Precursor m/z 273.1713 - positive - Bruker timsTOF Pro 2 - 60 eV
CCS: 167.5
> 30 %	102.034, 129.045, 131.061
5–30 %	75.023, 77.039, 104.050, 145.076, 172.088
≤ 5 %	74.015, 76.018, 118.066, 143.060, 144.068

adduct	[M+H]+
neutral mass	272.1637
precursor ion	C15H21N4O+
fragments	172.088 C10H10N3+, 131.061 C8H7N2+, 129.045 C8H5N2+, 77.039 C6H5+
diagnostic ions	77.039 = phenyl
formula	C15H20N4O
rdbe	8
groups	amide, aniline nitrogen, benzene ring
smiles	CN(CC(=O)NC(C)(C)C)c1cnc2ccccc2n1
